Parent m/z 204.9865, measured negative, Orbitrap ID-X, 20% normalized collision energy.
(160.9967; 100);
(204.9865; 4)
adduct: [M-H]-
formula: C8H5ClF2O2
fragments: 160.9967 C7H4ClF2-
neutral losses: CO2 (carbon dioxide) to 160.9967
smiles: O=C(O)C(F)(F)c1cccc(Cl)c1
